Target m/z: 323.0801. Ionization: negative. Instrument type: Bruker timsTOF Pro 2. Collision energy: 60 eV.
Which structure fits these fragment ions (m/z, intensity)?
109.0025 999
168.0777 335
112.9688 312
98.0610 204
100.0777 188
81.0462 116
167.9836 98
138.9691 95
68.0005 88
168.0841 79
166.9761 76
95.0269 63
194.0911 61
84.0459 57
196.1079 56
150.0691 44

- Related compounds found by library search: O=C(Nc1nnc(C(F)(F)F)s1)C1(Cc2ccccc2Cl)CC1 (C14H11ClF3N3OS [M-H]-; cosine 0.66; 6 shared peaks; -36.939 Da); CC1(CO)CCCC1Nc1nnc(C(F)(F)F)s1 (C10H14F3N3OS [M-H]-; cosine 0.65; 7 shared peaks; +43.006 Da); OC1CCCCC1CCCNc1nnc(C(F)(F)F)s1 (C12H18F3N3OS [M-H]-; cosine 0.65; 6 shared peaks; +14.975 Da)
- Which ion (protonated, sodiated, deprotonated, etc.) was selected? [M-H]-
- So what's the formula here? C11H15F3N4O2S
- Assigned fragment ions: 100.0777 C5H10NO-, 98.0610 C5H8NO-, 81.0462 C4H5N2-
- Notes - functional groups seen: alcohol; urea; trifluoromethyl
- What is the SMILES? O=C(Nc1nnc(C(F)(F)F)s1)N(CCCCO)C1CC1
